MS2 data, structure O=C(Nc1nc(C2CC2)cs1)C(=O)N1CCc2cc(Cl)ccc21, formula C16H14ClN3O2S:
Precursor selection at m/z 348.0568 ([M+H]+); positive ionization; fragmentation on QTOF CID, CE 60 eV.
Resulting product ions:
167.028[38.8]; 162.011[2.9] = C9H5ClN+; 138.997[100.0] = C5H3N2OS+; 111.986[3.6] = C4H2NOS+; 99.027[8.6]; 97.011[9.2]; 85.970[22.7]; 70.996[6.7]
Ion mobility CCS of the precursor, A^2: 184.6
